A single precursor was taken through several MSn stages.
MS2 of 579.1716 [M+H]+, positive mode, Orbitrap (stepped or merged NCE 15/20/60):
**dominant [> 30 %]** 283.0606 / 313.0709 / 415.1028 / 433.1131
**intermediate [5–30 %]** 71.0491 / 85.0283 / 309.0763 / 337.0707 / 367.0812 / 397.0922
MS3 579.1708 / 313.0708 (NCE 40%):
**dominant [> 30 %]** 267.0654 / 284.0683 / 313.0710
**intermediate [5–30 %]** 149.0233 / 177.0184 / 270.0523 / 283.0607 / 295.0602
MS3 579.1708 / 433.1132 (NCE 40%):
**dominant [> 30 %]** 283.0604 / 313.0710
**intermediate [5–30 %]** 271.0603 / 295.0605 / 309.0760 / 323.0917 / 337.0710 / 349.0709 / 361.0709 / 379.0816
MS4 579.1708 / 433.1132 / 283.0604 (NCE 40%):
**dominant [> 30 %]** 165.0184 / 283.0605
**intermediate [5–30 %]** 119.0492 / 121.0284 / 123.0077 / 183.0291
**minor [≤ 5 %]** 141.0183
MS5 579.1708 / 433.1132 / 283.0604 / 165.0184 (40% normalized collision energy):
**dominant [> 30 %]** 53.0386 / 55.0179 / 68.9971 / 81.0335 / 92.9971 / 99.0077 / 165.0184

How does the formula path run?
C27H31O14+, minus C10H18O8 gives C17H13O6+
C27H31O14+, minus C6H10O4 gives C21H21O10+, minus C5H10O5 gives C16H11O5+
- Proposed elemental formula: C27H30O14
- Class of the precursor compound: Flavonoids / Flavonoid glycosides
- What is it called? isovitexin 2''-O-rhamnoside
- Putative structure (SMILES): CC1OC(OC2C(c3c(O)cc4oc(-c5ccc(O)cc5)cc(=O)c4c3O)OC(CO)C(O)C2O)C(O)C(O)C1O
- Producer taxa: Tripterospermum japonicum, Tripterospermum chinense, Crataegus pinnatifida, among others
